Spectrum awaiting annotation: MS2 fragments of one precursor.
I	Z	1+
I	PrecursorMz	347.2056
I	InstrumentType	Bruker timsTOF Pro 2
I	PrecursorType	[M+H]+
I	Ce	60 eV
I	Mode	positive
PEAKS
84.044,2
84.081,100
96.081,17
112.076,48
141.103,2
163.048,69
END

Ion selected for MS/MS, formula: C16H26F3N4O+
Interpreted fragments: 163.048 C6H6F3N2+; 112.076 C6H10NO+; 96.081 C6H10N+; 84.081 C5H10N+
The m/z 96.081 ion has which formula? C6H10N+
Molecular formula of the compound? C16H25F3N4O
Annotation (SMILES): CC(C)(C)NC(=O)C1CCCCN1Cc1nccn1CC(F)(F)F
